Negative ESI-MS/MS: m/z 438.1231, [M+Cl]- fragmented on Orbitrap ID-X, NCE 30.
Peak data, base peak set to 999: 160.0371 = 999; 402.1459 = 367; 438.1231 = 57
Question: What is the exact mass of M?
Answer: 403.1541
Question: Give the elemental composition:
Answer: C18H24F3N3O2S
Question: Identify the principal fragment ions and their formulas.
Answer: 402.1459 C18H23F3N3O2S-
Question: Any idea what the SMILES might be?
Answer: S1CCN(C2(CNC(=O)Nc3cccc(C(F)(F)F)c3)CCOCC2)CC1
